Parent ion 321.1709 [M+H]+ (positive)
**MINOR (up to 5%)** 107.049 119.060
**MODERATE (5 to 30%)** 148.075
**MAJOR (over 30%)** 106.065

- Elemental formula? C19H20N4O
- SMILES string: CC(=O)Nc1ccc(CN2CC(n3cnc4ccccc43)C2)cc1
- MS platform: Orbitrap ID-X
- CE: 60% (normalized)
